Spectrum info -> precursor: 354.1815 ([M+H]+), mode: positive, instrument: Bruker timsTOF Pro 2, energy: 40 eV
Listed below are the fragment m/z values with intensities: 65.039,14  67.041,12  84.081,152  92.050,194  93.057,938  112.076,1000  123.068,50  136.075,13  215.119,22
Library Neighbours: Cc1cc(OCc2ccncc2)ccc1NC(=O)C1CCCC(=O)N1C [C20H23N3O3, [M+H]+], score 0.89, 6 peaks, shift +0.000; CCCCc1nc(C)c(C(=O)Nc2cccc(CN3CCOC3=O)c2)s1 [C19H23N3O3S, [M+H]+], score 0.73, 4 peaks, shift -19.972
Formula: C20H23N3O3
Fragments: 123.068 C7H9NO+; 112.076 C6H10NO+; 93.057 C6H7N+; 92.050 C6H6N+; 84.081 C5H10N+
Diagnostic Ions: 84.081 = tetrahydropyridinium (piperidine type)
Name: 1-methyl-N-{2-methyl-4-[(pyridin-3-yl)methoxy]phenyl}-6-oxopiperidine-2-carboxamide
Smiles: O=C(Nc1ccc(OCc2cccnc2)cc1C)C1CCCC(=O)N1C
